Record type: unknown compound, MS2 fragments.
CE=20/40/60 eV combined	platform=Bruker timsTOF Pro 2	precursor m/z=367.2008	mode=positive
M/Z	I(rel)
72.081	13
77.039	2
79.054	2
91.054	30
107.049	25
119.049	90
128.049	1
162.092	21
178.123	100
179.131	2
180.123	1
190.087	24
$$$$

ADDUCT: [M+H]+
NEUTRAL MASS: 366.1943
PRECURSOR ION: C22H27N2O3+
FRAGMENTS: 178.123 C11H16NO+; 119.049 C8H7O+; 91.054 C7H7+
DIAGNOSTIC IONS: 91.054 = benzyl/tropylium, 77.039 = phenyl
FORMULA: C22H26N2O3
RDBE: 11
GROUPS: amide, benzene ring
SMILES: Cc1cccc(C(=O)NC(C)C(=O)N2Cc3ccccc3OC(C)(C)C2)c1
